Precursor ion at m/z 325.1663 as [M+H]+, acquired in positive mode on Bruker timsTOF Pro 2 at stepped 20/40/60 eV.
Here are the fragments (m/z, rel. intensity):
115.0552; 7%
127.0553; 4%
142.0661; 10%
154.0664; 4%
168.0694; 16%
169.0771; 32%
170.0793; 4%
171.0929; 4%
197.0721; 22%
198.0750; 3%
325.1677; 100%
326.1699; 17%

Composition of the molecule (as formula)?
C18H20N4O2
Annotated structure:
CN1CCC(N(C)C(=O)c2ccnc(-c3ccccc3)c2N)C1=O
Annotated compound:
3-amino-N-methyl-N-(1-methyl-2-oxopyrrolidin-3-yl)-2-phenylpyridine-4-carboxamide
